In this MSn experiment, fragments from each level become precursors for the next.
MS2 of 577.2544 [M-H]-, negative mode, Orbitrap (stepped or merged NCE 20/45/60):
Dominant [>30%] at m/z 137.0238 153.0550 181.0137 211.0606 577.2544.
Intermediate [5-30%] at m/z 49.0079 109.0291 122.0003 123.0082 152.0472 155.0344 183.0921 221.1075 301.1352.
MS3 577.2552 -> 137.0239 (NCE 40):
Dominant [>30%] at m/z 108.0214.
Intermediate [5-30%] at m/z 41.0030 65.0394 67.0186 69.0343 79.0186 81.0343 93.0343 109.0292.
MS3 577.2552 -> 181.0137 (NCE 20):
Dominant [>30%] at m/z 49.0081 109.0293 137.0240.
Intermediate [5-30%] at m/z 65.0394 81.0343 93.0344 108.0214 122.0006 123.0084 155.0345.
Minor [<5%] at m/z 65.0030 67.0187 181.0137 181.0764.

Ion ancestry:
C32H37N2O8- -(C25H32N2O5)-> C7H5O3-
Question: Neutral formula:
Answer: C32H38N2O8
Question: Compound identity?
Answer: Deserpidine
Question: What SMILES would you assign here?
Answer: COC(=O)C1C2CC3c4[nH]c5ccccc5c4CCN3CC2CC(OC(=O)c2cc(OC)c(OC)c(OC)c2)C1OC
Question: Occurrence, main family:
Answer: Apocynaceae
